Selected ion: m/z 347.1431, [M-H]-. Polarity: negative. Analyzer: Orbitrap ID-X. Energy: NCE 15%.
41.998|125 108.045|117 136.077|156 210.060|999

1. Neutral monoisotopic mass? 348.1508
2. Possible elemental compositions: C18H24N2O3S (-1.1 ppm), C15H22F2N2O5 (+2.0 ppm), C14H27ClF2O5 (-3.3 ppm), C11H21FN8O2S (+3.3 ppm); 35 CHNOPSFCl formulas within 5 ppm
3. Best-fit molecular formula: C18H24N2O3S
4. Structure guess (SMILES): CCOc1ccccc1NC(=O)NCCC(CCO)c1cccs1
